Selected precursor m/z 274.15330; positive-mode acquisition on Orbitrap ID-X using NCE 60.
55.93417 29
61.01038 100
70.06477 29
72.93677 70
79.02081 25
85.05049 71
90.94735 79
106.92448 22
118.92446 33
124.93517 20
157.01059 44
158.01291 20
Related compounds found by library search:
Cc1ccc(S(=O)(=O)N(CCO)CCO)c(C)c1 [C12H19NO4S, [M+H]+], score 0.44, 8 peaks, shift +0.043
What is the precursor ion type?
[M+Na]+
Proposed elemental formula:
C13H21N3O2
